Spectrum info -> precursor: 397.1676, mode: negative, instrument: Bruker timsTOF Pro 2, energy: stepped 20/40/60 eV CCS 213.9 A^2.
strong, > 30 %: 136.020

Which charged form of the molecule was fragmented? [M-H]-. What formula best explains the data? C21H23FN4O3. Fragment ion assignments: 136.020 C7H3FNO-. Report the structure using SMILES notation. CC1Cc2c(C(=O)N3CCC(Oc4ccc(C#N)cc4F)CC3)n[nH]c2C(C)O1.
